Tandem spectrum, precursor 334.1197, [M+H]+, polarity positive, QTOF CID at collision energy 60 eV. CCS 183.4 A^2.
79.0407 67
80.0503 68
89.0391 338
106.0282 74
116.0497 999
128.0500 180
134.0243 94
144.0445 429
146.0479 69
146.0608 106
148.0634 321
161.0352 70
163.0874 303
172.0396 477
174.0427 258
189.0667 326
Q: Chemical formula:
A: C19H15N3O3
Q: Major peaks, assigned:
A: 172.0396 C10H6NO2+; 144.0445 C9H6NO+; 116.0497 C8H6N+
Q: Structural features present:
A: amide; benzene ring; pyridine
Q: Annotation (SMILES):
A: N(C(=O)c1c[nH]c2ccccc2c1=O)c1ccc2oc(CC)nc2c1
